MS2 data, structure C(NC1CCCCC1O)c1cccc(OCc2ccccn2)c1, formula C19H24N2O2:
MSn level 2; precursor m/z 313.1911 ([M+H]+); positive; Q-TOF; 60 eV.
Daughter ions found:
strong (>30%): 92.050 [C6H6N+] 154.066 [C11H8N+] 168.081 [C12H10N+] 170.097 [C12H12N+] 180.082 [C13H10N+] 196.077 [C13H10NO+]
medium (5-30%): 167.074 [C12H9N+] 183.069 [C12H9NO+]
